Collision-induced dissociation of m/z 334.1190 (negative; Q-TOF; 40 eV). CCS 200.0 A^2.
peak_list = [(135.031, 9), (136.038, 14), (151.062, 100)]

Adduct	[M-H]-
Candidate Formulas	C14H18ClN7O (+0.4 ppm), C14H20F3N3OS (-4.9 ppm), C16H18FN3O4 (-5.5 ppm); 60 CHNOPSFCl formulas within 10 ppm
Formula	C14H18ClN7O
Fragments	151.062 C6H7N4O-; 135.031 C5H3N4O-
Groups	amide; pyrrolidine; pyrimidine; aryl chloride
Smiles	CC(C)c1nnc(NC(=O)c2nc(N3CCCC3)ncc2Cl)[nH]1
